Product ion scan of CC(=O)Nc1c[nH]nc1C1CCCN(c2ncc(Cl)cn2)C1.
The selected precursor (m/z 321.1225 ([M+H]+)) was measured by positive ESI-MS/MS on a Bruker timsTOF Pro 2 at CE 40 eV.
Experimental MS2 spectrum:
peaks = [(84.0567, 5), (96.0561, 24), (107.0603, 5), (121.0768, 5), (122.0719, 5), (123.0925, 25), (133.0764, 37), (138.0674, 17), (138.1030, 14), (142.0171, 95), (148.0866, 9), (150.1031, 62), (162.1037, 5), (168.0333, 7), (174.1036, 22), (182.0485, 100), (192.1135, 15), (196.0645, 22), (279.1133, 24), (321.1247, 5)]
Ion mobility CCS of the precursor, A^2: 166.4
